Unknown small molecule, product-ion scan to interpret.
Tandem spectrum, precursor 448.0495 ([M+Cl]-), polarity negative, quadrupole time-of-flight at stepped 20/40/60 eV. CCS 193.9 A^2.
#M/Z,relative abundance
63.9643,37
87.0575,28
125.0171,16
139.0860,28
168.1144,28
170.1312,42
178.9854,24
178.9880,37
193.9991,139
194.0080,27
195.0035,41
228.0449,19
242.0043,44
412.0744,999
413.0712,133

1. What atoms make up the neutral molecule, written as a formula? C15H19ClF3N3O3S
2. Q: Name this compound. 2-{4-[4-chloro-2-(trifluoromethyl)benzenesulfonamido]piperidin-1-yl}-N-methylacetamide
3. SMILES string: CNC(=O)CN1CCC(NS(=O)(=O)c2ccc(Cl)cc2C(F)(F)F)CC1
